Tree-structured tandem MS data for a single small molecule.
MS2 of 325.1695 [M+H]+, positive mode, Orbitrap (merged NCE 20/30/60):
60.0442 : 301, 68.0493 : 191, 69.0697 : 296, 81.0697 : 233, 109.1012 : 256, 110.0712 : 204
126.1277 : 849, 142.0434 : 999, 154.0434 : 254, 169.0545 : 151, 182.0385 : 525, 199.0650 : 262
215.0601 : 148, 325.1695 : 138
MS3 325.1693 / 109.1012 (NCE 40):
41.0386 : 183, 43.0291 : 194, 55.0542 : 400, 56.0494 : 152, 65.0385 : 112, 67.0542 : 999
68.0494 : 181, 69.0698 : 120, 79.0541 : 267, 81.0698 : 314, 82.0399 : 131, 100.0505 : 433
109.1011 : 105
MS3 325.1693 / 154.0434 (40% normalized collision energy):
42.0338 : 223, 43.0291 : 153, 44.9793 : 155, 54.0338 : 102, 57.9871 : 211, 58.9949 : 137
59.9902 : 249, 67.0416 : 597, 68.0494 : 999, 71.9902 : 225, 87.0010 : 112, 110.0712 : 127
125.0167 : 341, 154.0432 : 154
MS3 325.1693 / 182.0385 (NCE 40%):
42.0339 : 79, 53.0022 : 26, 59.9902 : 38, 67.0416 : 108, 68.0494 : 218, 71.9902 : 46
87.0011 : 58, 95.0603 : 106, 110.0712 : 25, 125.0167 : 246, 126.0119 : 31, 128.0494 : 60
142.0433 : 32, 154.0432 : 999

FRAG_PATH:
C15H25N4O2S+, minus C7H12N4O2S gives C8H13+
C15H25N4O2S+, minus C9H17NO2 gives C6H8N3S+
C15H25N4O2S+, minus C8H17NO gives C7H8N3OS+
1. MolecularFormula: C15H24N4O2S
2. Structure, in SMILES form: CC1CCCC(NC(=O)C[S+]([O-])c2n[nH]c(C3CC3)n2)C1C
